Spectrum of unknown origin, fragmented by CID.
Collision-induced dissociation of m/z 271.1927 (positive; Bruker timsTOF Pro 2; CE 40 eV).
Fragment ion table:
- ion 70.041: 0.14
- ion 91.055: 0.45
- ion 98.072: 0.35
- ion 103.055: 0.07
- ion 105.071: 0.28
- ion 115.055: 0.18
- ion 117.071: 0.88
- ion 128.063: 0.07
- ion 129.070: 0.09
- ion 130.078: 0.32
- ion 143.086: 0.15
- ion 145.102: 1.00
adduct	[M+H]+
formula	C16H22N4
smiles	CCn1ncnc1CNC1CC(C)(c2ccccc2)C1
name	N-[(1-ethyl-1H-1,2,4-triazol-5-yl)methyl]-3-methyl-3-phenylcyclobutan-1-amine
